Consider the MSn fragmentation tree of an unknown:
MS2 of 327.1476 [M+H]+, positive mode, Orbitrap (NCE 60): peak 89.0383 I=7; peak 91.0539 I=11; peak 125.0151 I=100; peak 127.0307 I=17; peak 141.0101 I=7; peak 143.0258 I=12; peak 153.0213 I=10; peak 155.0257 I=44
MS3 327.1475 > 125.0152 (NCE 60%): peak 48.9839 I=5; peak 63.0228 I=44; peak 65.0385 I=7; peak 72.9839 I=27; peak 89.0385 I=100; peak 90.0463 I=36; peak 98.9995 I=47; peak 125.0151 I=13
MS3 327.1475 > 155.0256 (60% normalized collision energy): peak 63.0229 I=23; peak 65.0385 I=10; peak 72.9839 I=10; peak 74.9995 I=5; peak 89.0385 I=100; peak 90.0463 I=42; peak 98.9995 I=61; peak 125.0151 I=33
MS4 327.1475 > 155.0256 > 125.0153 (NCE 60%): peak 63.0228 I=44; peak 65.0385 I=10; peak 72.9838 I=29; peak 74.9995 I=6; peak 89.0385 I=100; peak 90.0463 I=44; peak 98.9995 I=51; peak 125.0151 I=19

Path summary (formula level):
C16H24ClN2O3+ -(C9H18N2O3)-> C7H6Cl+
C16H24ClN2O3+ -(C8H16N2O2)-> C8H8ClO+ -(CH2O)-> C7H6Cl+
formula: C16H23ClN2O3
smiles: C(c1cc(Cl)ccc1OC)N(C)C(=O)NC1CCCOCC1
